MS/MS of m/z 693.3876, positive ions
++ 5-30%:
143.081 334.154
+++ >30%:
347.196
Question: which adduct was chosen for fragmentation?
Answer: [2M+H]+
Question: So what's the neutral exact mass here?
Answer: 346.1893
Question: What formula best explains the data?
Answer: C19H26N2O4
Question: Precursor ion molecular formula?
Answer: C38H53N4O8+
Question: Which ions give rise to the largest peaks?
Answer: 347.196 C19H27N2O4+; 143.081 C6H11N2O2+
Question: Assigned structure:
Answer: c1cc(C2(CNC(=O)C3CC(=O)N(C)C3)CCOCC2)ccc1OC
Question: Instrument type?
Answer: Bruker timsTOF Pro 2
Question: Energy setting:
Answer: 20 eV
Question: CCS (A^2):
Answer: 259.2
